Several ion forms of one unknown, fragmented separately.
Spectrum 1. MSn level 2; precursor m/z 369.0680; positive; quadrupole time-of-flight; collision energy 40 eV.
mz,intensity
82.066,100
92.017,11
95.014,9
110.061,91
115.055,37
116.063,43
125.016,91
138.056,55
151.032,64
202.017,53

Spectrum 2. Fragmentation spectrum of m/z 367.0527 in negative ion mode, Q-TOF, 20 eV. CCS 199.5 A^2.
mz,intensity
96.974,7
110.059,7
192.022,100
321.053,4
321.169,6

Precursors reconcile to 368.0607 from 369.0680 as [M+H]+, 368.0600 from 367.0527 as [M-H]-.
Formula: C16H17ClN2O4S
Fragments: from the [M-H]- precursor, 192.022 C10H7ClNO-
Smiles: CN(C)S(=O)(=O)c1ccc(C(=O)NC2CC2c2ccc(Cl)cc2)o1
